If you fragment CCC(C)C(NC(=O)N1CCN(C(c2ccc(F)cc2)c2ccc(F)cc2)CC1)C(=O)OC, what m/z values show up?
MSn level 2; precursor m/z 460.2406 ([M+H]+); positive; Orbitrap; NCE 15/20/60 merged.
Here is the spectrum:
strong (>30%): 183.0605 203.0667
medium (5-30%): 201.0512
